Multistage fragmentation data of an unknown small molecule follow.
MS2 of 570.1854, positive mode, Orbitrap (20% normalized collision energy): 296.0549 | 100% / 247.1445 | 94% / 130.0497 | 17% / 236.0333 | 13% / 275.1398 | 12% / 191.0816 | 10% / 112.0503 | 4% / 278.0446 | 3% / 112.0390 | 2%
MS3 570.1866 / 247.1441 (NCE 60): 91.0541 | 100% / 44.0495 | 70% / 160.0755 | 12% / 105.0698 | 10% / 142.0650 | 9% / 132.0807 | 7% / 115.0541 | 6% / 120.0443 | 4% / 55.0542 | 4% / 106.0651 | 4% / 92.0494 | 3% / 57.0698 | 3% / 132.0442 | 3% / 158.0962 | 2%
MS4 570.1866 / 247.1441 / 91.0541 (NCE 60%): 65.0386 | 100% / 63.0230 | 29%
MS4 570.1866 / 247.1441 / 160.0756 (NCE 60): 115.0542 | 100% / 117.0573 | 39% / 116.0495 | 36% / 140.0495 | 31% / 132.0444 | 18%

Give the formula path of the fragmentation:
C26H28F4N3O7+, minus C12H9F4NO5 gives C14H19N2O2+, minus C4H9NO gives C10H10NO+
1. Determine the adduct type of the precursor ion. [M+H]+
2. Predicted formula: C26H27F4N3O7
3. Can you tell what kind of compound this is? Organic acids and derivatives > Peptidomimetics > Hybrid peptides
4. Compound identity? Emricasan
5. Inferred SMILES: CC(NC(=O)C(=O)Nc1ccccc1C(C)(C)C)C(=O)NC(CC(=O)O)C(=O)COc1c(F)c(F)cc(F)c1F
